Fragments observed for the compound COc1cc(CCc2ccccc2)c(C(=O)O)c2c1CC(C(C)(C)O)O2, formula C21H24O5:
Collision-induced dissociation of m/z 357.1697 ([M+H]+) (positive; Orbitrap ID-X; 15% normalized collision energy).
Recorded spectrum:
# high, 30-100%
339.1596 [C21H23O4+]
# mid, 5-30%
321.1493 [C21H21O3+]
# low, 0-5%
267.1021 [C17H15O3+] / 297.1128 [C18H17O4+]
